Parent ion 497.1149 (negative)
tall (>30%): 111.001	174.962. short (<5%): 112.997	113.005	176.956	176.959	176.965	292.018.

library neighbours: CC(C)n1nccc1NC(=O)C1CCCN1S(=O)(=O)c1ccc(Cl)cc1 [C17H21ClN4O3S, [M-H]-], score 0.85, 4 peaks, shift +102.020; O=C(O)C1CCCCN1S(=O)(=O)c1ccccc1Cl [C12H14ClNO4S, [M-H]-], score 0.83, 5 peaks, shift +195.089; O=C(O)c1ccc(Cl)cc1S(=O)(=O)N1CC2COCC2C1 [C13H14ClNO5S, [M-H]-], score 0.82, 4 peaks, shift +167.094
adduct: [M+HCOO]-
neutral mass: 452.1173
formula: C21H25ClN2O5S
fragments: 174.962 C6H4ClO2S-, 111.001 C6H4Cl-
smiles: CN(c1ccc(OCC(=O)NC2CCC(O)CC2)cc1)S(=O)(=O)c1ccc(Cl)cc1
instrument: Bruker timsTOF Pro 2
collision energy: 60 eV
ccs: 210.9
